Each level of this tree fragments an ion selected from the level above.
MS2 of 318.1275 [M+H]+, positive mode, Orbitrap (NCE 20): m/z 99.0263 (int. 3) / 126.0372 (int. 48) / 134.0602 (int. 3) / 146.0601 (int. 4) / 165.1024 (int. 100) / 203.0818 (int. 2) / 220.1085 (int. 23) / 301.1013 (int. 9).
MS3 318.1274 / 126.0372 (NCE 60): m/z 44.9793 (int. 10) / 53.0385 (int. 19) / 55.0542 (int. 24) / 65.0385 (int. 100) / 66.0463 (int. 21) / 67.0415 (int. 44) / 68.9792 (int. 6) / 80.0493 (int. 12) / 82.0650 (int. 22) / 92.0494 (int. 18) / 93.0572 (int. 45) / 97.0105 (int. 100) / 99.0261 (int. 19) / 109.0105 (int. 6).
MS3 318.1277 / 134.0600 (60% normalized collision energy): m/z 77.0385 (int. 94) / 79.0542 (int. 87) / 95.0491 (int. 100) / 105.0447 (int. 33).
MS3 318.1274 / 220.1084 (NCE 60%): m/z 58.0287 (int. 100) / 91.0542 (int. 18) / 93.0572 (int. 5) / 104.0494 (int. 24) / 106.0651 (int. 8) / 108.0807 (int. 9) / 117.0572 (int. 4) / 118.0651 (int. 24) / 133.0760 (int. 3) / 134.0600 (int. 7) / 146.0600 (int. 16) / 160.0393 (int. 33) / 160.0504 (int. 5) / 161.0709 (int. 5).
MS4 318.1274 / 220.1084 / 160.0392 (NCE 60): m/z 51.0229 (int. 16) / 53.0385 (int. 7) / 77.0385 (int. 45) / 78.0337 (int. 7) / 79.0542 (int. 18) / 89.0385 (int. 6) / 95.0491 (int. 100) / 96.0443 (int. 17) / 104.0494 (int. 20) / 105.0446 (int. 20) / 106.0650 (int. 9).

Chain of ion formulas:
C16H20N3O2S+, minus C10H12N2O2 gives C6H8NS+
C16H20N3O2S+, minus C8H12N2OS gives C8H8NO+
C16H20N3O2S+, minus C5H6S gives C11H14N3O2+, minus C2H8N2 gives C9H6NO2+
{"formula": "C16H19N3O2S", "smiles": "CNC(=O)c1ccc(NC(=O)C(N)Cc2cccs2)c(C)c1"}
